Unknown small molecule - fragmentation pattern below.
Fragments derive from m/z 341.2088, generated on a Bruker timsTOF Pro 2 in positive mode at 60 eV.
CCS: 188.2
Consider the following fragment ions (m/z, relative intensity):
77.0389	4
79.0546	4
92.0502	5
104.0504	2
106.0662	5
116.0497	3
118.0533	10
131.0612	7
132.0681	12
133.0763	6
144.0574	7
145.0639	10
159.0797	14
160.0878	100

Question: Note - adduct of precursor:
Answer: [M+H]+
Question: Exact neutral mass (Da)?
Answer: 340.2012
Question: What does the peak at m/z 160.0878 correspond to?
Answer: C9H10N3+
Question: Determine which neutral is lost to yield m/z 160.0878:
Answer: C9H15N3O
Question: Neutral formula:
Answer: C18H24N6O
Question: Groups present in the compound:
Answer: secondary amine, pyridine, pyrazole
Question: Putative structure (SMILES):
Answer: Cc1nn(C)c2ncc(CNC3CCCOC3c3cnn(C)c3)cc12
